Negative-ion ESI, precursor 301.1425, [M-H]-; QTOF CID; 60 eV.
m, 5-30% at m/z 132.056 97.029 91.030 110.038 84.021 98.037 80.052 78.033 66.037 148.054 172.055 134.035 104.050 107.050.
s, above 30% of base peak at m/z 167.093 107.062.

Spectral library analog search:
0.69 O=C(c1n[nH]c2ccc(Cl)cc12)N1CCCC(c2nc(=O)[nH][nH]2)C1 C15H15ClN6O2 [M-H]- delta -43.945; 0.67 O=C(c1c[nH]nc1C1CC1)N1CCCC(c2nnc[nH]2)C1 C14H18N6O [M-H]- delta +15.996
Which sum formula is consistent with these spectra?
C14H18N6O2
Assign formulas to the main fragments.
167.093 C7H11N4O-; 132.056 C7H6N3-; 110.038 C4H4N3O-; 107.062 C6H7N2-; 98.037 C3H4N3O-; 91.030 C5H3N2-; 84.021 C2H2N3O-; 80.052 C5H6N-
2D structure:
CNc1ccc(C(=O)N2CCCCC2c2nc(=O)[nH][nH]2)cn1
Chemical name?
5-{1-[6-(methylamino)pyridine-3-carbonyl]piperidin-2-yl}-2,3-dihydro-1H-1,2,4-triazol-3-one
